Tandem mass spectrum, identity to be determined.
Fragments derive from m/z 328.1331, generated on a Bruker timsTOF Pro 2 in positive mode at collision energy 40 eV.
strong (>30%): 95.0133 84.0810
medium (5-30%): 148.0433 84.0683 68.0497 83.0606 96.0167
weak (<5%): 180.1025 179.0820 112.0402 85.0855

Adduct [M+H]+ -> M = 328.1331 - 1.0073 = 327.1258 Da
50 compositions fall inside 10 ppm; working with C14H21N3O4S (+1.7 ppm; RDBE 6).
Fragment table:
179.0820 C9H11N2O2+, loss of C5H11NO2S
148.0433 C5H10NO2S+, loss of C9H12N2O2
95.0133 C5H3O2+, loss of C9H19N3O2S
84.0810 C5H10N+, loss of C9H12N2O4S; tetrahydropyridinium (piperidine type)
84.0683 C4H8N2+, loss of C10H14NO4S
83.0606 C4H7N2+, loss of C10H15NO4S
68.0497 C4H6N+, loss of C10H16N2O4S
Substructure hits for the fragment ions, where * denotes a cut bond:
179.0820 *N1CCN(C(=O)c2ccco2)CC1
148.0433 *S(=O)(=O)N1CCCCC1
95.0133 *C(=O)c1ccco1
84.0810 *N1CCCCC1
So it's O=C(c1ccco1)N1CCN(S(=O)(=O)N2CCCCC2)CC1, which fits C14H21N3O4S.
